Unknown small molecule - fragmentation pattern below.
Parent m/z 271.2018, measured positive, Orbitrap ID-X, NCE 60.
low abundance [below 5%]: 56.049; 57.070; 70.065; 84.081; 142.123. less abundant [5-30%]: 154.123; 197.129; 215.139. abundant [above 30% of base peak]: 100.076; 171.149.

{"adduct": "[M+H]+", "diagnostic_ions": "100.076 = methylene-morpholinium, 57.070 = butyl cation", "formula": "C14H26N2O3", "rdbe": "3", "groups": "tertiary amine, carbamate, morpholine", "smiles": "CC(C)(C)OC(=O)N1CC(CCN2CCOCC2)C1"}
